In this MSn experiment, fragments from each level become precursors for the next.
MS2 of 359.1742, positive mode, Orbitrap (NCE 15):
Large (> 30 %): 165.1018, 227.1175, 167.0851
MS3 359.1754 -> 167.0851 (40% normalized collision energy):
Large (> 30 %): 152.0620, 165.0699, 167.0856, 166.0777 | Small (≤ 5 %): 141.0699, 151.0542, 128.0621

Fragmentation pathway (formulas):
C23H23N2O2+ -(C10H12N2O2)-> C13H11+
- How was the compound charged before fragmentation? [M+H]+
- Candidate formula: C23H22N2O2
- Which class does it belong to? Benzenoids > Benzene and substituted derivatives > Diphenylmethanes
- Output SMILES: O=C(CCc1ccccc1)NNC(=O)C(c1ccccc1)c1ccccc1
- Proposed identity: N'-(2,2-diphenylacetyl)-3-phenylpropanehydrazide
